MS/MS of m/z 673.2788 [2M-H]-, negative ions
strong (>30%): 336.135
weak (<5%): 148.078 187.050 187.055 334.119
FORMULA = C19H19N3O3
FRAGMENTS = 336.135 C19H18N3O3-; 187.050 C10H7N2O2-
GROUPS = amide; lactam; benzene ring
SMILES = CN(C)C(=O)c1cccc(C(=O)Nc2ccc3c(c2)NC(=O)CC3)c1
INSTRUMENT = Bruker timsTOF Pro 2
COLLISION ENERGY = stepped 20/40/60 eV
CCS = 257.6
